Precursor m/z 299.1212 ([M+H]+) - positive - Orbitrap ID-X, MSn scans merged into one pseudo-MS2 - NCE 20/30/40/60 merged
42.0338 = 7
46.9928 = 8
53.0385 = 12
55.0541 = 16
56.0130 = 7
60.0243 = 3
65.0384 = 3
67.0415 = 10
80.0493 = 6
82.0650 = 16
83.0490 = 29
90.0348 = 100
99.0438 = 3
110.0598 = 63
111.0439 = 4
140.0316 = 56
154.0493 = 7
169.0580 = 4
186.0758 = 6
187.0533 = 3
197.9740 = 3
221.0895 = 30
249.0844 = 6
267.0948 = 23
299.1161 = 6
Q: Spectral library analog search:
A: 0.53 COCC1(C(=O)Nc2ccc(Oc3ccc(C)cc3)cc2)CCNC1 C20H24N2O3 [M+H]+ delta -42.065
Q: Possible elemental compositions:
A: C11H17F3N2O4 (-0.4 ppm), C9H14N8O4 (+0.4 ppm), C15H20FO3P (+1.7 ppm); 17 CHNOPSFCl formulas within 5 ppm
Q: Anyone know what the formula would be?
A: C11H17F3N2O4
Q: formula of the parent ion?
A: C11H18F3N2O4+
Q: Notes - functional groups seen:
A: carboxylic acid; methoxy; urea; piperidine; trifluoromethyl
Q: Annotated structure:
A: COC1(C(=O)O)CCN(C(=O)N(C)CC(F)(F)F)CC1
